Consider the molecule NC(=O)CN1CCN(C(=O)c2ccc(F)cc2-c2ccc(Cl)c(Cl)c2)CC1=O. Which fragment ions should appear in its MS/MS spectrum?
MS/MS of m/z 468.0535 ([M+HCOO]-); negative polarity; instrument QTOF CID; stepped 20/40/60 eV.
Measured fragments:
99.0196 [6] 156.0782 [100] 265.9705 [9] 266.9784 [20] 277.9940 [12] 321.9843 [24] 339.0114 [36] 422.0476 [75]
